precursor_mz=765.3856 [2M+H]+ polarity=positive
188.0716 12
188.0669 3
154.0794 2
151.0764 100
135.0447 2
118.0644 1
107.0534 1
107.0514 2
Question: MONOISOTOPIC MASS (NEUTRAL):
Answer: 382.1893
Question: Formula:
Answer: C22H26N2O4
Question: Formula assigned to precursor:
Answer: C44H53N4O8+
Question: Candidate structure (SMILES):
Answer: CCN(Cc1ccc(OC)c(OC)c1)C(=O)c1ccc2c(c1)CCCC(=O)N2
Question: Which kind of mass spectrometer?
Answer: Bruker timsTOF Pro 2
Question: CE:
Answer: 60 eV
Question: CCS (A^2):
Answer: 274.1
